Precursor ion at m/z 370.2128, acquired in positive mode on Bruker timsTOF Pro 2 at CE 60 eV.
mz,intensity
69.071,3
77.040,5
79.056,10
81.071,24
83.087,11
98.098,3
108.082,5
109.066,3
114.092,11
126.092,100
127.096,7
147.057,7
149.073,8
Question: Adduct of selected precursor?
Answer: [M+H]+
Question: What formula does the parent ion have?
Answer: C21H28N3O3+
Question: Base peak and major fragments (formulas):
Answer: 126.092 C7H12NO+; 114.092 C6H12NO+; 83.087 C6H11+; 81.071 C6H9+; 79.056 C6H7+
Question: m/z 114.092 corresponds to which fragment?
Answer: C6H12NO+
Question: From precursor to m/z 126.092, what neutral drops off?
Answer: C14H16N2O2
Question: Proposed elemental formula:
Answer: C21H27N3O3
Question: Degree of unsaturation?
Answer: 10
Question: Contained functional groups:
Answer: amide; phenol; benzene ring
Question: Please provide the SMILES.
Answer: n1oc(C2CCC(NC(=O)C3CCCC3)CC2)nc1-c1ccc(O)c(C)c1
Question: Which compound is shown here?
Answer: N-{4-[3-(4-hydroxy-3-methylphenyl)-1,2,4-oxadiazol-5-yl]cyclohexyl}cyclopentanecarboxamide
